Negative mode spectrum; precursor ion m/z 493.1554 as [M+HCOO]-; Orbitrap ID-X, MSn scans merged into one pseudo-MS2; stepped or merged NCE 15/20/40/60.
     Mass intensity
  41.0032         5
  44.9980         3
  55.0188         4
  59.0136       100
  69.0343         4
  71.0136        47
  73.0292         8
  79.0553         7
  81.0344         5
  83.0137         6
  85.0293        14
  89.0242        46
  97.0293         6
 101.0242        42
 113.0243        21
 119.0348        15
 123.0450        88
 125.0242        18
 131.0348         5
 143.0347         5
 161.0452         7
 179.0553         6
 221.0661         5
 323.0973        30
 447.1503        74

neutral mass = 448.1581
formula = C19H28O12
fragments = 447.1503 C19H27O12-; 123.0450 C7H7O2-; 89.0242 C3H5O3-; 71.0136 C3H3O2-; 59.0136 C2H3O2-
class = Organic oxygen compounds / Organooxygen compounds
name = Orcinol gentiobioside
smiles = Cc1cc(O)cc(OC2OC(COC3OC(CO)C(O)C(O)C3O)C(O)C(O)C2O)c1
